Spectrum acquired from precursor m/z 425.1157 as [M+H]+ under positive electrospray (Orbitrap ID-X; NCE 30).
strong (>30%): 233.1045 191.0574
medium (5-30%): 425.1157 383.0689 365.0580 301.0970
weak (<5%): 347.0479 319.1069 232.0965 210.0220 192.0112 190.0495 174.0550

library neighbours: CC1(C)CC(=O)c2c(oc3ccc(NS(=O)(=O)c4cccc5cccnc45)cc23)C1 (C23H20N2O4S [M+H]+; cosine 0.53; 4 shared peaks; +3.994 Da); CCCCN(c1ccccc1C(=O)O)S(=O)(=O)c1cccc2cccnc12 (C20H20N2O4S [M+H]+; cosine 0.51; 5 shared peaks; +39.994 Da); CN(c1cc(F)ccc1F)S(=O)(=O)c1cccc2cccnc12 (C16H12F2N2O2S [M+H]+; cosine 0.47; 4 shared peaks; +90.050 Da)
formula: C22H20N2O5S
smiles: Cc1oc2ccc(NS(=O)(=O)c3cccc4cccnc34)cc2c1C(=O)OC(C)C
